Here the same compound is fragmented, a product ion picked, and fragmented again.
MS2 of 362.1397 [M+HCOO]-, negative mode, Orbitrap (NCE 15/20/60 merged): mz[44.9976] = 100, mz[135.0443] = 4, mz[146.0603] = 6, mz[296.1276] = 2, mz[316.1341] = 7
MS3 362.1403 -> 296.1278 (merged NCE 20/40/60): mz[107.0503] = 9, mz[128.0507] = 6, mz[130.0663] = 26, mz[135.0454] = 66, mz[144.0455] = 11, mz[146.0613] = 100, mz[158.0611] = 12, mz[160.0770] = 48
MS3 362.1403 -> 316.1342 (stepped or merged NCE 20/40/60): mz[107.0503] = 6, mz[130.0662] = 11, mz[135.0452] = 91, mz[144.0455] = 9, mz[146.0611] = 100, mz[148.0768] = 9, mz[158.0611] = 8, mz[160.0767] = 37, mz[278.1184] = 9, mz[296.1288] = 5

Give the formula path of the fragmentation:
C19H21FNO5- -(CH3FO2)-> C18H18NO3-
C19H21FNO5- -(CH2O2)-> C18H19FNO3-
Q: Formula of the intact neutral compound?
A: C18H20FNO3
Q: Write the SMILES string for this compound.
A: O=C(CCc1ccccc1F)NCC1(O)CCCc2occc21
